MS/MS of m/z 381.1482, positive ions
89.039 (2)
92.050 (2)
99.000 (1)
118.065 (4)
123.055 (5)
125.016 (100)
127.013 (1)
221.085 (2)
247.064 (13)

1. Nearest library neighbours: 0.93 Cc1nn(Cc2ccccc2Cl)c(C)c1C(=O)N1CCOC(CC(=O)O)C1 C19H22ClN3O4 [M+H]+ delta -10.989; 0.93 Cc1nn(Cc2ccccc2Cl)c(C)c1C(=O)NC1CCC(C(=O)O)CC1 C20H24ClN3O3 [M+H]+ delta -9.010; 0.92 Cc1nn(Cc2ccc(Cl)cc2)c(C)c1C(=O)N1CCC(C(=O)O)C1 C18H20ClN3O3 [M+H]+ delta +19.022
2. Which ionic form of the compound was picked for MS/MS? [M+H]+
3. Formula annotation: C21H21ClN4O
4. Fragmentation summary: 247.064 C13H12ClN2O+; 125.016 C7H6Cl+; 123.055 C6H7N2O+
5. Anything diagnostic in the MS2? 125.016 = chlorobenzyl
6. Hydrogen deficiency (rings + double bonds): 13
7. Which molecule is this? 1-[(2-chlorophenyl)methyl]-3,5-dimethyl-N-[(1S,2R)-2-(pyridin-3-yl)cyclopropyl]-1H-pyrazole-4-carboxamide
8. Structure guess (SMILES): Cc1nn(Cc2ccccc2Cl)c(C)c1C(=O)NC1CC1c1cccnc1
9. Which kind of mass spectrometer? Bruker timsTOF Pro 2
10. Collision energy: 40 eV
11. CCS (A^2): 204.9
